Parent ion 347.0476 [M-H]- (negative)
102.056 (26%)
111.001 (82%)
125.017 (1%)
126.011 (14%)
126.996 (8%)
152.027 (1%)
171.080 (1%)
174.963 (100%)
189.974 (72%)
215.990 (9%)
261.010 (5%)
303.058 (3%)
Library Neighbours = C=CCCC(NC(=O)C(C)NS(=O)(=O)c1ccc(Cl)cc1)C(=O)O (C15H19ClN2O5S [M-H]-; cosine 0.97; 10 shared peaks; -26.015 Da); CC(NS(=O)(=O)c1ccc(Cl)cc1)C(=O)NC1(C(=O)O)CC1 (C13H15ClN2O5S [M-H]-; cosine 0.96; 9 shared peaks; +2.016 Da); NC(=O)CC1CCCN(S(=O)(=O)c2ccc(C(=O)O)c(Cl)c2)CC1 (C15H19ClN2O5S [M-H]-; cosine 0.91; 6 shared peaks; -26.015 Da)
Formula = C13H17ClN2O5S
Precursor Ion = C13H16ClN2O5S-
Rdbe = 6
Groups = carboxylic acid; amide; sulfonamide; benzene ring; aryl chloride
Name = 2-[2-(4-chlorobenzenesulfonamido)propanamido]butanoic acid
Smiles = CCC(NC(=O)C(C)NS(=O)(=O)c1ccc(Cl)cc1)C(=O)O
Instrument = Bruker timsTOF Pro 2
Collision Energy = 40 eV
Ccs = 174.4
